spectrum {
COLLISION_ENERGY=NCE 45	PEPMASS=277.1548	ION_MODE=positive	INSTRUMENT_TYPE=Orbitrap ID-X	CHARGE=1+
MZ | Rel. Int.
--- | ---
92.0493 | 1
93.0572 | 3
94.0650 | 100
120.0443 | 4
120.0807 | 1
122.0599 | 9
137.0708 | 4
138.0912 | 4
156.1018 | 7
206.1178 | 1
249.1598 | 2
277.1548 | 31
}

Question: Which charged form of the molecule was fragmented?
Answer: [M+H]+
Question: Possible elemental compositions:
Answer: C15H20N2O3 (+0.5 ppm), C13H22F2N2S (+1.3 ppm), C10H21ClN6O (+3.6 ppm), C12H21FN2O4 (-3.7 ppm); 6 CHNOPSFCl formulas within 5 ppm
Question: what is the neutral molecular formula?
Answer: C15H20N2O3
Question: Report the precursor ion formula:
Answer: C15H21N2O3+
Question: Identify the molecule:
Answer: 3-[1-(2-methylpyridine-4-carbonyl)piperidin-4-yl]propanoic acid
Question: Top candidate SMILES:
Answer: Cc1cc(C(=O)N2CCC(CCC(=O)O)CC2)ccn1
